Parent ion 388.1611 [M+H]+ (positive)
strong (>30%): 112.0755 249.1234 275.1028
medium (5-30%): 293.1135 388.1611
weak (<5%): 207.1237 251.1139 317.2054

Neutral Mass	387.1543
Candidate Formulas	C21H26ClN3S (+0.6 ppm), C18H21N5O5 (-1.2 ppm), C13H30ClN5O2S2 (+2.3 ppm), C18H27ClFN3OS (-2.4 ppm), C19H25N5S2 (-3.4 ppm); 44 CHNOPSFCl formulas within 5 ppm
Formula	C18H21N5O5
Precursor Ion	C18H22N5O5+
Rdbe	11
Groups	amide, urea, benzene ring, piperidine
Smiles	Cc1noc(CNC(=O)N2CCC(C(=O)Nc3ccc4c(c3)OCO4)CC2)n1
Instrument	Orbitrap ID-X
Collision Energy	NCE 15
